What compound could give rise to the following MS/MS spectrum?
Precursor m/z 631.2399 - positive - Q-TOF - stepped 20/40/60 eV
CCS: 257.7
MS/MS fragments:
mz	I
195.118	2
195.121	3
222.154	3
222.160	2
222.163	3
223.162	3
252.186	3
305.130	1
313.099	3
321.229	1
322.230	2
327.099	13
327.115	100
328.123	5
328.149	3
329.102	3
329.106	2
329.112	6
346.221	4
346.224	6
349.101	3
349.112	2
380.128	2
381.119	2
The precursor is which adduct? [2M+Na]+. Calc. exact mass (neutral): 304.1245. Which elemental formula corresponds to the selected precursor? C32H40N4NaO4S2+. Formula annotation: C16H20N2O2S. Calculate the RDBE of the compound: 8. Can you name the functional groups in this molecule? amide; benzene ring; pyrrolidine. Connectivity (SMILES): CCOCC1CCN(C(=O)c2nsc3ccc(C)cc23)C1.
